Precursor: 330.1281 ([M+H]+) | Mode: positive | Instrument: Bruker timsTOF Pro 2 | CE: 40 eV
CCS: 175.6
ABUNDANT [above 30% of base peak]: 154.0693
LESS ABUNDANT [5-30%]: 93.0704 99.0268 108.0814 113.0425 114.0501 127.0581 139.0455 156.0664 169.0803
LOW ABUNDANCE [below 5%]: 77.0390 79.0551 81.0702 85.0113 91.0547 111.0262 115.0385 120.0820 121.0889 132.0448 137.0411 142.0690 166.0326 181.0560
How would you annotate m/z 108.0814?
C7H10N+
Molecular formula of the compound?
C17H19N3O2S
Best-matching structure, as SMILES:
CC(C)(C)c1csc(CNC(=O)COc2ccccc2C#N)n1
Structure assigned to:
N-[(4-tert-butyl-1,3-thiazol-2-yl)methyl]-2-(2-cyanophenoxy)acetamide
